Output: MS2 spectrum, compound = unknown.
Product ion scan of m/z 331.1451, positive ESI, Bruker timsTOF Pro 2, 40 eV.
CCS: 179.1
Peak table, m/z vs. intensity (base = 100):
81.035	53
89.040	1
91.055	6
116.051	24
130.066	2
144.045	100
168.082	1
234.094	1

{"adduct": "[M+H]+", "formula": "C21H18N2O2", "smiles": "O=C(c1ccc2cc[nH]c2c1)N(Cc1ccccc1)Cc1ccco1"}
